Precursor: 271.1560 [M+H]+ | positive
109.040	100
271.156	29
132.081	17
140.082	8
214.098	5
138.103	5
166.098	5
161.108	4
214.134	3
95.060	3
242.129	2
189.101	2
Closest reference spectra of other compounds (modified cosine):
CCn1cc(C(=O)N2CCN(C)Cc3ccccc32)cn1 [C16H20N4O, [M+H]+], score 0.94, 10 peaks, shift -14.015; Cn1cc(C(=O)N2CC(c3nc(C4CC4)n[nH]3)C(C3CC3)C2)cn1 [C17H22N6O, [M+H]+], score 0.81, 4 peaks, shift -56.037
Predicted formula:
C15H18N4O
Any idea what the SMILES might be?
CN1CCN(C(=O)c2cnn(C)c2)c2ccccc2C1
Best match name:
4-methyl-1-(1-methyl-1H-pyrazole-4-carbonyl)-2,3,4,5-tetrahydro-1H-1,4-benzodiazepine
Which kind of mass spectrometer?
Bruker timsTOF Pro 2
Energy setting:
20 eV
CCS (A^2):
161.0
